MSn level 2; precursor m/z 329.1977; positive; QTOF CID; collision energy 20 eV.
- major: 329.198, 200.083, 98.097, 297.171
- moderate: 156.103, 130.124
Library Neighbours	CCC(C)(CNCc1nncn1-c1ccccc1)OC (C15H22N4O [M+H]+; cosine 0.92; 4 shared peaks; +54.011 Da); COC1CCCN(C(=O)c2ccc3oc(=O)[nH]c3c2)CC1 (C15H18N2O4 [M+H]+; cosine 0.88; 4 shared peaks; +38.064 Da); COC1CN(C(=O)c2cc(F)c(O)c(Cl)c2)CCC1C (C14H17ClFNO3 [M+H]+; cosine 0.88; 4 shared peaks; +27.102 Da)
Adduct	[M+H]+
Formula	C18H24N4O2
Precursor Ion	C18H25N4O2+
Fragments	297.171 C17H21N4O+, 200.083 C11H10N3O+, 156.103 C8H14NO2+, 130.124 C7H16NO+, 98.097 C6H12N+
Rdbe	9
Name	3-methoxy-3-methyl-N-(1-methyl-3-phenyl-1H-pyrazol-4-yl)piperidine-1-carboxamide
Smiles	COC1(C)CCCN(C(=O)Nc2cn(C)nc2-c2ccccc2)C1
